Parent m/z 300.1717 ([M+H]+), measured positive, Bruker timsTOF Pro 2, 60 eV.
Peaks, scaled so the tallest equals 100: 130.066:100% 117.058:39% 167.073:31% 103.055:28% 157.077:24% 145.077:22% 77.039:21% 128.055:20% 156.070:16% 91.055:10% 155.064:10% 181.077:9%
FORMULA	C17H21N3O2
SMILES	c1ccc(-n2nccc2C2OCCC2NC2CCOC2)cc1
NAME	(2S,3S)-N-(oxolan-3-yl)-2-(1-phenyl-1H-pyrazol-5-yl)oxolan-3-amine
